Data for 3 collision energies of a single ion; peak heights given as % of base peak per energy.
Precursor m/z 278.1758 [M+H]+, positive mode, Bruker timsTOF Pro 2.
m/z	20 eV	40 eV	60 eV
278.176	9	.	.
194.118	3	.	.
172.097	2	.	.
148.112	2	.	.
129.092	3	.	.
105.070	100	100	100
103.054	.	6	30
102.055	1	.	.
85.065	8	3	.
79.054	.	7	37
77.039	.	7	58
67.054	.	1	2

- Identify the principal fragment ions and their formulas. 105.070 C8H9+, 103.054 C8H7+, 79.054 C6H7+, 77.039 C6H5+
- Elemental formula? C16H23NO3
- Compound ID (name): N-[(2-methylphenyl)methyl]-2-[(oxolan-2-yl)methoxy]propanamide
- 2D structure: Cc1ccccc1CNC(=O)C(C)OCC1CCCO1
